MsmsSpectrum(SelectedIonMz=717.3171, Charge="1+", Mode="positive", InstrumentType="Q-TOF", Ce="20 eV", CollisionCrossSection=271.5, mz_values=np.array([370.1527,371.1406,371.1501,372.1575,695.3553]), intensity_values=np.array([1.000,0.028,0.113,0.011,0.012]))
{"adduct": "[2M+Na]+", "neutral_mass": "347.1634", "formula": "C21H21N3O2", "fragments": "370.1527 C21H21N3NaO2+"}
